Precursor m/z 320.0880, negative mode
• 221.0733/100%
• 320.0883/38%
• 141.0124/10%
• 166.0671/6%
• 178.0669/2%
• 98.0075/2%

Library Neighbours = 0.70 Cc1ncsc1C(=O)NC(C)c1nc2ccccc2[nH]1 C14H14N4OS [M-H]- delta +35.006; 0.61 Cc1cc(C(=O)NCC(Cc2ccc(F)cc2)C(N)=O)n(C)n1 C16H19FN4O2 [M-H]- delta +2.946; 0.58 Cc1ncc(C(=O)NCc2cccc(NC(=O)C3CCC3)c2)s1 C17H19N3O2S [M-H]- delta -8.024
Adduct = [M-H]-
Candidate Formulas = C17H20ClNOS (-0.4 ppm), C15H16FN3O2S (+1.7 ppm), C8H21Cl2N5O4 (-5.6 ppm); 60 CHNOPSFCl formulas within 10 ppm
Formula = C15H16FN3O2S
Fragments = 221.0733 C11H10FN2O2-, 166.0671 C9H9FNO-, 141.0124 C5H5N2OS-
Rdbe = 9
Groups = amide; benzene ring; thiazole; aryl fluoride
Smiles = Cc1ncsc1C(=O)NCC(Cc1ccc(F)cc1)C(N)=O
Instrument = Bruker timsTOF Pro 2
Collision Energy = 20 eV
Ccs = 173.1
